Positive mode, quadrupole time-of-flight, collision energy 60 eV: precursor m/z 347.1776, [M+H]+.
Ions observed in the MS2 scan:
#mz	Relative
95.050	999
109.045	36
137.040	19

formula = C19H23FN2O3
name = N-[2-(dimethylamino)ethyl]-5-fluoro-N-[(5-methylfuran-2-yl)methyl]-2,3-dihydro-1-benzofuran-2-carboxamide
smiles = Cc1ccc(CN(CCN(C)C)C(=O)C2Cc3cc(F)ccc3O2)o1
